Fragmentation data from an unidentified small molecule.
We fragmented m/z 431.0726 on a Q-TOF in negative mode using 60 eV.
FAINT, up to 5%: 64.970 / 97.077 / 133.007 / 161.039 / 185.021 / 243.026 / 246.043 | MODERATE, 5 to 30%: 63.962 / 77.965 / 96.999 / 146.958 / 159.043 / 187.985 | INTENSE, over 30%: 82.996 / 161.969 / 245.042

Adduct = [M-H]-
Neutral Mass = 432.0789
Formula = C18H19F3N2O3S2
Rdbe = 9
Groups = amide, sulfonamide, benzene ring, piperidine, thiophene, trifluoromethyl
Smiles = O=C(Cc1cccc(C(F)(F)F)c1)N1CCC(NS(=O)(=O)c2cccs2)CC1
